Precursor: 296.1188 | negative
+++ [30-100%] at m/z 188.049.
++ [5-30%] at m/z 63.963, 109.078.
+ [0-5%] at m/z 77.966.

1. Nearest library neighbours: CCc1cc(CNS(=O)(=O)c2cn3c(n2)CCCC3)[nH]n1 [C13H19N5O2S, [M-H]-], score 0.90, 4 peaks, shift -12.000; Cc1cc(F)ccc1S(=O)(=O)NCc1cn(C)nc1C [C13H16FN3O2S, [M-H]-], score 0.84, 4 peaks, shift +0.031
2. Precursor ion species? [M-H]-
3. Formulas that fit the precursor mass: C12H19N5O2S (+0.4 ppm), C9H20FN5O3S (-3.4 ppm), C11H23NO6S (+4.9 ppm), C9H18ClF2N7 (-6.6 ppm), C12H24FNO2S2 (+9.5 ppm); 26 CHNOPSFCl formulas within 10 ppm
4. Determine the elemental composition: C12H19N5O2S
5. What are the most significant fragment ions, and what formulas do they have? 188.049 C6H10N3O2S-; 109.078 C6H9N2-; 77.966 NO2S-; 63.963 O2S-
6. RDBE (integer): 6
7. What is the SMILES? Cc1nn(C)c(C)c1S(=O)(=O)NC(C)c1cnn(C)c1
8. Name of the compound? 1,3,5-trimethyl-N-[1-(1-methyl-1H-pyrazol-4-yl)ethyl]-1H-pyrazole-4-sulfonamide
9. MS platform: Bruker timsTOF Pro 2
10. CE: 40 eV
11. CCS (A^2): 166.9
